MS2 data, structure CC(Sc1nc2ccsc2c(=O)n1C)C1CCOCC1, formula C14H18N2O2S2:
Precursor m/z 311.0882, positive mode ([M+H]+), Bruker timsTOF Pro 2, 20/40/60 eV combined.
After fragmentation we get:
|| Product m/z || Relative || Ion ||
|| 69.070 || 5 || C5H9+ ||
|| 71.050 || 3 || C4H7O+ ||
|| 83.086 || 4 || C6H11+ ||
|| 95.086 || 29 || C7H11+ ||
|| 95.991 || 7 ||  ||
|| 111.002 || 4 ||  ||
|| 113.097 || 59 || C7H13O+ ||
|| 126.001 || 9 ||  ||
|| 165.012 || 74 || C7H5N2OS+ ||
|| 167.958 || 14 || C6H2NOS2+ ||
|| 199.000 || 100 || C7H7N2OS2+ ||
|| 311.084 || 12 ||  ||
CCS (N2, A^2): 165.7
